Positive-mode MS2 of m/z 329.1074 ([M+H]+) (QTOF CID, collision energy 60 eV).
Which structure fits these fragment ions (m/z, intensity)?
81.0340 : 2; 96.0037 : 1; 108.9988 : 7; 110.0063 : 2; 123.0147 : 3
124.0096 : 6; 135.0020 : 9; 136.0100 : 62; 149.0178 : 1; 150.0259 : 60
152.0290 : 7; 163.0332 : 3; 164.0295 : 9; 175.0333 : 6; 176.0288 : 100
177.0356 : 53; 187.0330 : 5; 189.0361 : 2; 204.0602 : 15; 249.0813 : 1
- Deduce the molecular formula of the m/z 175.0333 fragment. C9H7N2S+
- Which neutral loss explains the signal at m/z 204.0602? C6H7NO2
- What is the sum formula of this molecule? C16H16N4O2S
- Name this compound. N-[(furan-2-yl)methyl]-1-{thieno[3,2-d]pyrimidin-4-yl}pyrrolidine-2-carboxamide
- Putative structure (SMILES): O=C(NCc1ccco1)C1CCCN1c1ncnc2ccsc12
